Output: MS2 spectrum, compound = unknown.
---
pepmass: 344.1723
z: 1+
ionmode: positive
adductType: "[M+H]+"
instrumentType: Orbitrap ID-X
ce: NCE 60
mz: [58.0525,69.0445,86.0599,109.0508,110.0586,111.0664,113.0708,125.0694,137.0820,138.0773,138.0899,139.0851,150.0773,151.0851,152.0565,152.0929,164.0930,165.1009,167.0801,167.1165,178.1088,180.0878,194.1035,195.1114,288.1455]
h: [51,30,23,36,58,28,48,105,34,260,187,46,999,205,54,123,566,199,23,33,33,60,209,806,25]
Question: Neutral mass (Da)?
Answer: 343.1644
Question: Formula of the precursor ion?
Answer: C17H22N5O3+
Question: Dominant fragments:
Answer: 195.1114 C8H13N5O+; 194.1035 C8H12N5O+; 164.0930 C7H10N5+; 150.0773 C6H8N5+; 138.0773 C5H8N5+
Question: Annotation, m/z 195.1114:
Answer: C8H13N5O+
Question: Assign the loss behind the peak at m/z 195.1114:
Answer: C9H9O2
Question: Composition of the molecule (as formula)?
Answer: C17H21N5O3
Question: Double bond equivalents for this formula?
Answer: 10
Question: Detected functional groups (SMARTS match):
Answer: ketone; aniline nitrogen; benzene ring; morpholine
Question: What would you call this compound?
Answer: 1-(4-{[4-amino-6-(morpholin-4-yl)-1,3,5-triazin-2-yl]methoxy}phenyl)propan-1-one
Question: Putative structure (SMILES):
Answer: CCC(=O)c1ccc(OCc2nc(N)nc(N3CCOCC3)n2)cc1
